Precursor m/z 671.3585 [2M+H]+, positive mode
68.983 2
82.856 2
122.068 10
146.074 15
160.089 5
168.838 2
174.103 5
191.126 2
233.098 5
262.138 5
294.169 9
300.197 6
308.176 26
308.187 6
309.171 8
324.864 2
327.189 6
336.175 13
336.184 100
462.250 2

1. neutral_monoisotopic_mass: 335.1746
2. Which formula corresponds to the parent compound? C19H21N5O
3. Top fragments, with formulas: 336.184 C19H22N5O+, 308.187 C18H22N5+, 294.169 C17H20N5+
4. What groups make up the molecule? benzene ring, morpholine
5. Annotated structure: Cc1ccc(-n2nnnc2N2CCOC(C)(c3ccccc3)C2)cc1
6. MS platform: Bruker timsTOF Pro 2
7. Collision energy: stepped 20/40/60 eV
8. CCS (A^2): 253.4
